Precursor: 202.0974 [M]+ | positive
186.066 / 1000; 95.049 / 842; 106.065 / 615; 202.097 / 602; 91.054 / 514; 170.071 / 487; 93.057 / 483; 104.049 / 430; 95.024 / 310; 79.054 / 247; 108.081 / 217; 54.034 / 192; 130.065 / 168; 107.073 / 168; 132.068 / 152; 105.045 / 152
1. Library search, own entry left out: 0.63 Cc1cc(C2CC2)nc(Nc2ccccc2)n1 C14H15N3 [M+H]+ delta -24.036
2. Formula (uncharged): C11H12N3O+
3. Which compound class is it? Pyridazines and derivatives
4. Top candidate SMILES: COc1cc(N)cn[n+]1-c1ccccc1
5. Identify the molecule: amezinium
6. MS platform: Orbitrap ID-X
7. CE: NCE 45
